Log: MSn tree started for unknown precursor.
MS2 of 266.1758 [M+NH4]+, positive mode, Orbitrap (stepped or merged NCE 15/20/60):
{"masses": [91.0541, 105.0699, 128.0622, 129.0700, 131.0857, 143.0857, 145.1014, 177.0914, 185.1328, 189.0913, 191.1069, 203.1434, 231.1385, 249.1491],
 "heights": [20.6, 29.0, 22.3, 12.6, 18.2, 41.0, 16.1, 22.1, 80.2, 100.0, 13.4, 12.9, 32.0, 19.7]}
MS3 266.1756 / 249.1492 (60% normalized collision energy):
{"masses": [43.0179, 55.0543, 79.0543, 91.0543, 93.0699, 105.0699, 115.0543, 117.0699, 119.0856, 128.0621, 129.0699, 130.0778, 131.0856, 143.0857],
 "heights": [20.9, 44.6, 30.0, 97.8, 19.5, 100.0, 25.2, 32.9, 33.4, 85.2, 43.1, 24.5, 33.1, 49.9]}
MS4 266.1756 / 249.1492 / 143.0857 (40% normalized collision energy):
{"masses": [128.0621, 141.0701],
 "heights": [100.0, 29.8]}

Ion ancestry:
C15H24NO3+, minus H3N gives C15H21O3+, minus C4H10O3 gives C11H11+
Question: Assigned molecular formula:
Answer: C15H20O3
Question: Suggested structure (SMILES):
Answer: C12CCC(C)C3CCC4(C)OC4C13OC(=O)C2=C
Question: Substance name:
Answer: Arteannuin B
